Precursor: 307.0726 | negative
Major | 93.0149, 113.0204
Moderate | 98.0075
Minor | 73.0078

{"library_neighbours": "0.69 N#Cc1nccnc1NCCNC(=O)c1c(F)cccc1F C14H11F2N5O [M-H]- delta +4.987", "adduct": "[M-H]-", "formula": "C15H14F2N2OS", "smiles": "Cc1csc(C(NC(=O)c2cccc(F)c2F)C2CC2)n1", "instrument": "Bruker timsTOF Pro 2", "collision_energy": "40 eV", "ccs": "170.2"}
